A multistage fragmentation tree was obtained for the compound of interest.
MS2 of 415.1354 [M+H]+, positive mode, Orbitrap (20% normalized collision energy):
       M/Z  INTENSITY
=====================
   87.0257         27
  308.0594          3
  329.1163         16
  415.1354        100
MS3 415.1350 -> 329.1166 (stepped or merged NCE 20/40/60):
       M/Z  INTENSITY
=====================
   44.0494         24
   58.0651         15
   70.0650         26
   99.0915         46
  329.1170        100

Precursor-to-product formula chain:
C18H27N2O5S2+ -(C4H6S)-> C14H21N2O5S+
formula	C18H26N2O5S2
smiles	COC(=O)c1ccc(OC)c(S(=O)(=O)N2CCCN(C3CCSC3)CC2)c1
